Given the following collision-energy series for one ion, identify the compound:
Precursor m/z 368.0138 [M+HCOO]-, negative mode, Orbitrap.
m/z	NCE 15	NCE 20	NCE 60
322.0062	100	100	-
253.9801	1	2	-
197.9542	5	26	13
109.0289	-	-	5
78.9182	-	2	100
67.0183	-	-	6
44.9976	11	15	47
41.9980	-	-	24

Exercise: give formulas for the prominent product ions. 78.9182 Br-, 41.9980 CNO-
State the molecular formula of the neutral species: C14H14BrNO3
SMILES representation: O=C(NCCC(O)c1ccoc1)c1cccc(Br)c1
